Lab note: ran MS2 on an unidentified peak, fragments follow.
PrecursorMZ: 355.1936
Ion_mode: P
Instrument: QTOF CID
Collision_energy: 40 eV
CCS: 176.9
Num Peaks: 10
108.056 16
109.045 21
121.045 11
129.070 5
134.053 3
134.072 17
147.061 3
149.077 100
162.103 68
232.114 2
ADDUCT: [M+H]+
FORMULA: C20H23FN4O
SMILES: O=C(NC1CCCN(c2ncccn2)C1)C1(c2cccc(F)c2)CCC1
NAME: 1-(3-fluorophenyl)-N-[1-(pyrimidin-2-yl)piperidin-3-yl]cyclobutane-1-carboxamide
